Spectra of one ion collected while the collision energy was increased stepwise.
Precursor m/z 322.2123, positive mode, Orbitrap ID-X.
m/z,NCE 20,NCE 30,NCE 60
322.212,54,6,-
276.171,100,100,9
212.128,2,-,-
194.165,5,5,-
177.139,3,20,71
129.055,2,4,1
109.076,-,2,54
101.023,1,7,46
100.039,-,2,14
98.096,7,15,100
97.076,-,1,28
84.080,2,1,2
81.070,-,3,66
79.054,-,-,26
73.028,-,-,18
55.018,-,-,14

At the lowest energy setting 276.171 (C15H22N3O2+) is the base peak; at the highest, 98.096 (C6H12N+) is.
Ion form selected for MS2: [M+H]+. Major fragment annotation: 276.171 C15H22N3O2+, 177.139 C11H17N2+, 109.076 C6H9N2+, 101.023 C4H5O3+, 100.039 C4H6NO2+, 98.096 C6H12N+, 97.076 C5H9N2+, 81.070 C6H9+. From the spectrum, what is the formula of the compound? C17H27N3O3. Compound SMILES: CCOC(=O)CCC(=O)N1CCC(Cn2nc(C)cc2C)CC1.
